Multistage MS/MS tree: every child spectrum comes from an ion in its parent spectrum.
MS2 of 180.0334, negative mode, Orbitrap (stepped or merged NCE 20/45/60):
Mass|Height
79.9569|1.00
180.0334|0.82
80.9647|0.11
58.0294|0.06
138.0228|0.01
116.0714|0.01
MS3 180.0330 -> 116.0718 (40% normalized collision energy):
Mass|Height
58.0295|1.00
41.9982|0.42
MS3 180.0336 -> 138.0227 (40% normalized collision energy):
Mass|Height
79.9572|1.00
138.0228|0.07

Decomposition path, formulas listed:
C5H10NO4S- -(C2H2O)-> C3H8NO3S-
Adduct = [M-H]-
Formula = C5H11NO4S
Class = Organic sulfonic acids and derivatives / Organosulfonic acids and derivatives
Smiles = CC(=O)NCCCS(=O)(=O)O
Name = Acamprosate
